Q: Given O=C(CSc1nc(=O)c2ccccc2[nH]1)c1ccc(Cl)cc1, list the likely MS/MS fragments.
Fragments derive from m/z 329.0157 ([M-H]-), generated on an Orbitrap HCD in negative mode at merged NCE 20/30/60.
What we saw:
#m/z|intensité|attribution
41.998|6|CNO-
116.037|2|C7H4N2-
145.040|33|C8H5N2O-
156.988|3|C7H6ClS-
161.035|13|
189.012|2|C9H5N2OS-
190.020|100|C9H6N2OS-
329.016|56|C16H10ClN2O2S-
